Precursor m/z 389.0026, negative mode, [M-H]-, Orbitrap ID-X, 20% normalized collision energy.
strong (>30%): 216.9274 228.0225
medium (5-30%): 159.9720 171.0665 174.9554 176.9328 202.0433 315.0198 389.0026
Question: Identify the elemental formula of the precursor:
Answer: C17H11Cl2N4OS-
Question: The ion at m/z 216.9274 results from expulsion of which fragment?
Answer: C9H8N4
Question: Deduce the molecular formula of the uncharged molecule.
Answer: C17H12Cl2N4OS
Question: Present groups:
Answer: amide; thioether; benzene ring; pyridine; aryl chloride
Question: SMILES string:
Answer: c1ncccc1-c1ccc(SCC(=O)Nc2cc(Cl)ccc2Cl)nn1
